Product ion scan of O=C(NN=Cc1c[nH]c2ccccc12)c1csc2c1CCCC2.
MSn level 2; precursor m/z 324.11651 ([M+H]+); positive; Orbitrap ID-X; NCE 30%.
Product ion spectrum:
strong (>30%): 143.06029 [C9H7N2+] 165.03683 [C9H9OS+]
medium (5-30%): 123.05480 139.05756 [C8H11S+] 186.06622 [C10H8N3O+] 324.11673 [C18H18N3OS+]
weak (<5%): 182.06346 [C9H12NOS+]
